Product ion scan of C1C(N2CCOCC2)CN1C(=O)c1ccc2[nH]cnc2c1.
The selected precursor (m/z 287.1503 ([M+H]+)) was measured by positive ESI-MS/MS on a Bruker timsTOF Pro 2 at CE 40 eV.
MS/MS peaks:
> 30 %: [145.040 [C8H5N2O+],117.045 [C7H5N2+]]
5–30 %: [174.067 [C9H8N3O+],126.092 [C7H12NO+]]
≤ 5 %: [100.076 [C5H10NO+],90.034]
CCS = 171.8
